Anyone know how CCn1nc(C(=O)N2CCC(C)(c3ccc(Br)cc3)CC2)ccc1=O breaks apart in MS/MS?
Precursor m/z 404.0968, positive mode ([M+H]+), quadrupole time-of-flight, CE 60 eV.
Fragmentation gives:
strong (>30%): 143.0865 [C11H11+] 123.0197 [C5H3N2O2+] 95.0131
medium (5-30%): 168.9658 [C7H6Br+] 151.0503 [C7H7N2O2+] 130.0784 [C10H10+] 128.0628 [C10H8+] 95.0245 [C4H3N2O+]
CCS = 190.6
